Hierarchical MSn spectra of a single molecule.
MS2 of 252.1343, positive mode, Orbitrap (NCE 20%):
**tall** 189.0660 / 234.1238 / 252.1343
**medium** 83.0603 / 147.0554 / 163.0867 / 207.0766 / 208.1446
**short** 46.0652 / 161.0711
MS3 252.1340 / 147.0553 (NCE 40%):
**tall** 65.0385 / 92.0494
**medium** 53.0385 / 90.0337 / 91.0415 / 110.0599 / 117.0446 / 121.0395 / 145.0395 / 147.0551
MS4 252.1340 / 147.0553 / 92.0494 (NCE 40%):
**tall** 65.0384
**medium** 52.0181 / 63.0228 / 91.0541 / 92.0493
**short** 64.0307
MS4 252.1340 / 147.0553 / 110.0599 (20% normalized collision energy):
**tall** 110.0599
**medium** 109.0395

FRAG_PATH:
C12H18N3O3+, minus C4H11NO2 gives C8H7N2O+, minus C2HNO gives C6H6N+
Question: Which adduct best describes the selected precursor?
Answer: [M+H]+
Question: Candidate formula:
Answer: C12H17N3O3
Question: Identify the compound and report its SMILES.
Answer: Cn1nccc1C1C(C(=O)O)CCC(=O)N1CC
